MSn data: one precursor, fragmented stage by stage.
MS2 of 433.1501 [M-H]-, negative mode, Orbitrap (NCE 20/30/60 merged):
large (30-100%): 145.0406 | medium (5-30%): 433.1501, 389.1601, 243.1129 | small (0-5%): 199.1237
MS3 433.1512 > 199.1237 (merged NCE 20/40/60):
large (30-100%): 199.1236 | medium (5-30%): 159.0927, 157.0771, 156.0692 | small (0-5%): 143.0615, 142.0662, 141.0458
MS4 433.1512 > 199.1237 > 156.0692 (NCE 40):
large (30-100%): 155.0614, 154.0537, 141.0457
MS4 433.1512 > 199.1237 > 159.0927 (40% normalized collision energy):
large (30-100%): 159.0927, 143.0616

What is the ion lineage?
C23H21N4O5- -(C10H6N2O5)-> C13H15N2- -(C3H7)-> C10H8N2-
C23H21N4O5- -(C10H6N2O5)-> C13H15N2- -(C3H4)-> C10H11N2-
1. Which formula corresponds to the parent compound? C23H22N4O5
2. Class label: Diazanaphthalenes / Benzodiazines
3. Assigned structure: CC1(C)NC2N(C1=O)c1ccccc1C2(O)CC(C(=O)O)n1cnc2ccccc2c1=O
4. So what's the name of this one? Tryptoquivaline Q
